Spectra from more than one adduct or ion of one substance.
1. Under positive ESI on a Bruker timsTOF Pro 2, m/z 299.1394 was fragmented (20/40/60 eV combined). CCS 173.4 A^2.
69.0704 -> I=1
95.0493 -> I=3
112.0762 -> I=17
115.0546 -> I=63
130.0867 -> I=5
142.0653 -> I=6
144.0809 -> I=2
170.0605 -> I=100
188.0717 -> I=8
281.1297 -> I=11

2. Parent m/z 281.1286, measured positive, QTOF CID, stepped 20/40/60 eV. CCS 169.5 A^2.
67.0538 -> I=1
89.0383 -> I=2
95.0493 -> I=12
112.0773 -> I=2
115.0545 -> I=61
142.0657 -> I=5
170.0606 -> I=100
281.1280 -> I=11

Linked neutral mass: 298.1321 from 299.1394 as [M+H]+; 298.1319 from 281.1286 as [M+H-H2O]+
- Suggest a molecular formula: C17H18N2O3
- Annotate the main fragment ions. from the [M+H]+ precursor, 281.1297 C17H17N2O2+, 188.0717 C11H10NO2+, 170.0605 C11H8NO+, 142.0653 C10H8N+, 112.0762 C6H10NO+
- Structure, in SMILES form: O=C(NC1CCCC1C(=O)O)c1ccc(-c2ccccc2)[nH]1
- Name: rac-(1R,2S)-2-(5-phenyl-1H-pyrrole-2-amido)cyclopentane-1-carboxylic acid
